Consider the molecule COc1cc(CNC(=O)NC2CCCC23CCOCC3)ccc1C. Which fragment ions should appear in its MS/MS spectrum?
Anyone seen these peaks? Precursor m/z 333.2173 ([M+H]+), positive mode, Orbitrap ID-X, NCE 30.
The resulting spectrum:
135.0804 (100), 156.1384 (20), 95.0853 (14), 139.1117 (13), 121.1011 (5), 93.0697 (3)
